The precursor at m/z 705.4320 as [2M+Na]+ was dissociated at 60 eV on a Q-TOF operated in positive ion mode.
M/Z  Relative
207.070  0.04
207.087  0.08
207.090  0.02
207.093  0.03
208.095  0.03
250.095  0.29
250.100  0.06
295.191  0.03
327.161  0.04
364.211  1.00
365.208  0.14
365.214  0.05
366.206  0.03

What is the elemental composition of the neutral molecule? C19H27N5O
Main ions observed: 364.211 C19H27N5NaO+, 250.095 C13H13N3NaO+
Resolved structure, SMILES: CCN1CCN(C(=O)NC(C)c2cnn(Cc3ccccc3)c2)CC1
